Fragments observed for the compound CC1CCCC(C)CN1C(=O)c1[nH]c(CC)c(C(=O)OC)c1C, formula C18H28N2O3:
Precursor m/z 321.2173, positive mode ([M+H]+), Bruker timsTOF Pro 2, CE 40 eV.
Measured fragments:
69.070 | 4% <C5H9+>;
106.066 | 3% <C7H8N+>;
126.128 | 9% <C8H16N+>;
128.144 | 42% <C8H18N+>;
134.060 | 8% <C8H8NO+>;
136.076 | 3% <C8H10NO+>;
154.123 | 16% <C9H16NO+>;
162.056 | 13% <C9H8NO2+>;
164.071 | 2% <C9H10NO2+>;
194.082 | 100% <C10H12NO3+>
CCS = 178.2
